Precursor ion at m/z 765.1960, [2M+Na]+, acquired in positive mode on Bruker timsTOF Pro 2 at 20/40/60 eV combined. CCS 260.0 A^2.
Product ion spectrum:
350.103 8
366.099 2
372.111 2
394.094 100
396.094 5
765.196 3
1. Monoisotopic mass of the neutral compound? 371.1039
2. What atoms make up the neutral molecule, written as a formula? C16H21NO7S
3. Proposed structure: c1cc2c(c(S(=O)(=O)N3CCCC3(COC)C(=O)O)c1)OCCCO2
